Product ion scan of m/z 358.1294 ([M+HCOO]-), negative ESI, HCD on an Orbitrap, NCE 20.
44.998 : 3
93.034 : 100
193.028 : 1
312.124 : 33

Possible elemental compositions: C16H21F2NOS (0.0 ppm), C18H19NO4 (-0.7 ppm), C15H20FNO5 (-4.3 ppm), C11H16F5N5 (-4.4 ppm); 22 CHNOPSFCl formulas within 5 ppm
Elemental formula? C18H19NO4
Which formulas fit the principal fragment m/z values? 312.124 C18H18NO4-; 93.034 C6H5O-; 44.998 CHO2-
Connectivity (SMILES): CCOC(=O)c1cccc(NC(=O)CCOc2ccccc2)c1
